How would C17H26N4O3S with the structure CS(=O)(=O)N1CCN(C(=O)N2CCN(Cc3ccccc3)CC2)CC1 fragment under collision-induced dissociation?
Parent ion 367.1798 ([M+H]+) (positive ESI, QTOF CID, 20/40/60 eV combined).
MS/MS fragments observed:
367.1807; 100.0 [C17H27N4O3S+] / 91.0548; 86.3 [C7H7+] / 203.1186; 46.7 [C12H15N2O+] / 113.0714; 13.2 [C5H9N2O+] / 191.0492; 12.6 / 112.0637; 5.9 [C5H8N2O+]
127.0510; 2.2
